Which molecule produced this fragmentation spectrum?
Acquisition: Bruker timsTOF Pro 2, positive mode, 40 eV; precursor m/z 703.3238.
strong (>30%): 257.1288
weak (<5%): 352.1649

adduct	[2M+H]+
neutral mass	351.1583
precursor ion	C40H43N6O6+
fragments	352.1649 C20H22N3O3+, 257.1288 C15H17N2O2+
formula	C20H21N3O3
rdbe	12
groups	amide, methoxy, benzene ring, pyridine, indole, pyrrolidine
smiles	O(CC1CC(OC)CN1C(=O)c1cccc2cc[nH]c12)c1cccnc1
name	7-[(2S,4R)-4-methoxy-2-[(pyridin-3-yloxy)methyl]pyrrolidine-1-carbonyl]-1H-indole
